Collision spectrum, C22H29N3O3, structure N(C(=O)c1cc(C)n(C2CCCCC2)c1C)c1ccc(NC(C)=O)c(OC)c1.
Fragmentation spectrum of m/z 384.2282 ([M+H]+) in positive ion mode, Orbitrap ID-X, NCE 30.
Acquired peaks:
m/z & I(rel) \\
178.1592 & 100 \\
204.1385 & 86 \\
96.0806 & 15 \\
207.0565 & 8 \\
122.0600 & 6 \\
342.2179 & 3 \\
